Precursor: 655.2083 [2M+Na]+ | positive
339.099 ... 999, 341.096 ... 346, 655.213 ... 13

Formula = C16H17ClN4O
Instrument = Bruker timsTOF Pro 2
Collision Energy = 20 eV
Ccs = 253.7
